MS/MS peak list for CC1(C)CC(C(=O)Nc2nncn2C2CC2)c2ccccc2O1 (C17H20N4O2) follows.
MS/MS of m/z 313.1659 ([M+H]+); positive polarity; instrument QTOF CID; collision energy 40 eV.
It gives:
91.055	10
107.050	10
119.050	19
125.083	100
133.029	11
133.065	8
161.097	69
229.109	26
